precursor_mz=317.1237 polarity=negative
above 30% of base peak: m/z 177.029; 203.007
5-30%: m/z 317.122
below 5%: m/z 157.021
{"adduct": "[M-H]-", "neutral_mass": "318.1304", "candidate_formulas": "C14H21F2N2O2P (+0.3 ppm), C13H17F3N4O2 (+1.9 ppm), C13H25F3OS2 (+3.4 ppm), C14H26Cl2F2O (-6.0 ppm), C12H23N4O2PS (+9.6 ppm); 46 CHNOPSFCl formulas within 10 ppm", "formula": "C13H17F3N4O2", "smiles": "CN1CCCC(NC(=O)Nc2cc(C(F)(F)F)c[nH]c2=O)C1", "instrument": "Bruker timsTOF Pro 2", "collision_energy": "20 eV", "ccs": "172.6"}
